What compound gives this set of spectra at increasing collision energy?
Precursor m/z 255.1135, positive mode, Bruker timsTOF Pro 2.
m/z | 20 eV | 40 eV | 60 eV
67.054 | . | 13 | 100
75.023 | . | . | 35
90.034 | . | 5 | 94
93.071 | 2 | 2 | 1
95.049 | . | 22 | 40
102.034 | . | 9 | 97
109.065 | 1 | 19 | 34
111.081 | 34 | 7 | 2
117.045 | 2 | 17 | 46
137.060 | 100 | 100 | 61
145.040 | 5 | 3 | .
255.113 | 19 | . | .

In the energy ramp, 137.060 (C8H9O2+) starts as the base peak and 67.054 (C5H7+) ends as it.
{"adduct": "[M+H]+", "fragments": "137.060 C8H9O2+; 117.045 C7H5N2+; 111.081 C7H11O+; 109.065 C7H9O+; 102.034 C7H4N+; 95.049 C6H7O+; 90.034 C6H4N+; 75.023 C6H3+", "formula": "C15H14N2O2", "smiles": "Cc1oc(C)c(C(=O)Nc2cccc(C#N)c2)c1C"}
